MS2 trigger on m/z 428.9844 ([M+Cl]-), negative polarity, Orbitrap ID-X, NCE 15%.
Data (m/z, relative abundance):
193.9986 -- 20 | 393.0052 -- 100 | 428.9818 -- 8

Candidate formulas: C11H12FN4O7PS (+0.4 ppm), C11H18ClF2N2O3PS2 (-0.8 ppm), C16H13Cl2N4O2P (-0.8 ppm), C15H8ClF5N2O3 (+1.6 ppm), C22H12Cl2O3 (-3.4 ppm); 119 CHNOPSFCl formulas within 5 ppm. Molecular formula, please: C15H8ClF5N2O3. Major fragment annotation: 393.0052 C15H7ClF5N2O3-, 193.9986 C7H4ClF3N-. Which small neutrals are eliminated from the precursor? ClH (hydrogen chloride) to 393.0052. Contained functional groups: urea; benzene ring; trifluoromethyl; aryl chloride. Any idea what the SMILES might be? O=C(Nc1ccc2c(c1)OC(F)(F)O2)Nc1ccc(Cl)c(C(F)(F)F)c1.
